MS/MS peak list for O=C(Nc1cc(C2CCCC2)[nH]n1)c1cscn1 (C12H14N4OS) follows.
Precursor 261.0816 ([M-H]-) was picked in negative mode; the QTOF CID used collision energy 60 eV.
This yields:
Tall [30-100%]: 176.0845 [C9H10N3O-] | Medium [5-30%]: 147.0439 [C7H5N3O-] 146.0385 122.0379 122.0352 [C5H4N3O-] 121.0295 [C5H3N3O-] 83.9924 [C3H2NS-]
CCS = 166.3
